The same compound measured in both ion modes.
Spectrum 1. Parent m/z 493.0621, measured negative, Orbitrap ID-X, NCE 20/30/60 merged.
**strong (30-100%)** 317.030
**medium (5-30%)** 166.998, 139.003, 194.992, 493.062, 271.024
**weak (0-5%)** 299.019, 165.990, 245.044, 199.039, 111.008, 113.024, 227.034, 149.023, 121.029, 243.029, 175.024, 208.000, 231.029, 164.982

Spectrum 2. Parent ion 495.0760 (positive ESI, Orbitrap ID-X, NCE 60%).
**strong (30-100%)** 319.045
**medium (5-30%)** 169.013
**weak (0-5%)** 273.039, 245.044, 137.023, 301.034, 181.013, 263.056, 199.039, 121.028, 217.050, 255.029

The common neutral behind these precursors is 494.0694 from 493.0621 as [M-H]-; 494.0687 from 495.0760 as [M+H]+.
{"formula": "C21H18O14", "fragments": "from the [M+H]+ precursor, 319.045 C15H11O8+; 301.034 C15H9O7+; 273.039 C14H9O6+", "smiles": "O=C(O)C1OC(Oc2c(O)cc(O)c3c(=O)c(O)c(-c4ccc(O)c(O)c4)oc23)C(O)C(O)C1O", "name": "Hibifolin", "main_family": "Malvaceae"}
